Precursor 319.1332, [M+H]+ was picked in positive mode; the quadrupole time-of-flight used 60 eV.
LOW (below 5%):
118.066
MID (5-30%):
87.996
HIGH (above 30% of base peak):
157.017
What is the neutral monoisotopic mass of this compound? 318.1247. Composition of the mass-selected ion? C16H20ClN4O+. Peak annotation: 157.017 C6H6ClN2O+. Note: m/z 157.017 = C6H6ClN2O+. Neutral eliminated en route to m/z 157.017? C10H14N2. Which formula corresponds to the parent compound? C16H19ClN4O. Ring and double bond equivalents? 9. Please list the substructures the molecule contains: amide, pyridine, pyrrolidine, pyrazole, aryl chloride. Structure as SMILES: Cc1ccncc1C1CCN(C(=O)c2nn(C)c(C)c2Cl)C1. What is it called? 3-[1-(4-chloro-1,5-dimethyl-1H-pyrazole-3-carbonyl)pyrrolidin-3-yl]-4-methylpyridine.
